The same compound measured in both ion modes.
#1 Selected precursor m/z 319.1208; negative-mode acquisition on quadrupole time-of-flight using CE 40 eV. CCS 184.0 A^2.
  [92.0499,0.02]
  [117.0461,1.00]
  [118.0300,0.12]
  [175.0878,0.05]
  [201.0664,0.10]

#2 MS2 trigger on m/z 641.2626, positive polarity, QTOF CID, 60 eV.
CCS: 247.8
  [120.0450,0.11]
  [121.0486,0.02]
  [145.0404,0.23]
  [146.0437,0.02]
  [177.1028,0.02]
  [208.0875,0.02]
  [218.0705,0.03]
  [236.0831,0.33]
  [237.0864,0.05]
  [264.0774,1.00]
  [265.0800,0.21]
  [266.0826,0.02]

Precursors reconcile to 320.1281 from 319.1208 as [M-H]-; 320.1277 from 641.2626 as [2M+H]+.
Elemental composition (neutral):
C18H16N4O2
What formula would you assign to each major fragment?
from the [2M+H]+ precursor, 264.0774 C15H10N3O2+; 236.0831 C14H10N3O+; 218.0705 C14H8N3+; 145.0404 C8H5N2O+; 120.0450 C7H6NO+
Write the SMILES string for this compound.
O=C(NC1CC1)c1cccc(NC(=O)c2n[nH]c3ccccc23)c1
